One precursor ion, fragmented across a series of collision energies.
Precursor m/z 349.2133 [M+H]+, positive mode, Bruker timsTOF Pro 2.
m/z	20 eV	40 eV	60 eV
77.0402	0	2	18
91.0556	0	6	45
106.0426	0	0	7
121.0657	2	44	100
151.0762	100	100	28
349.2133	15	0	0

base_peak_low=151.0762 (C9H11O2+); base_peak_high=121.0657 (C8H9O+)
Write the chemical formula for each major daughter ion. 151.0762 C9H11O2+, 121.0657 C8H9O+, 91.0556 C7H7+, 77.0402 C6H5+
Deduce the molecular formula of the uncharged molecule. C19H28N2O4
Top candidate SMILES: C1C(OC)CN(Cc2ccc(OC)cc2OC)C1C(=O)N1CCCC1
